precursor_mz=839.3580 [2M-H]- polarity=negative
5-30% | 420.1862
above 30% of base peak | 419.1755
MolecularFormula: C20H28N4O4S
Formula, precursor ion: C40H55N8O8S2-
MS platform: Bruker timsTOF Pro 2
Collision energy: 20 eV
Collision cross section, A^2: 287.3
